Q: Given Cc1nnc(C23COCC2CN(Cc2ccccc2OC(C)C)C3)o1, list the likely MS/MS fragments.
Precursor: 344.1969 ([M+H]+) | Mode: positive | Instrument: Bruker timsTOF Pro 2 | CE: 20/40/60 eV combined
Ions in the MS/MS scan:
data <- data.frame(mz = c(107.050, 149.097, 344.198, 77.040, 79.055, 91.055, 121.066),
  i = c(100, 55, 47, 12, 8, 4, 3),
  annotation = c("C7H7O+", "C10H13O+", "C19H26N3O3+", "C6H5+", "C6H7+", "C7H7+", "C8H9O+"))
CCS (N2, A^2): 180.4
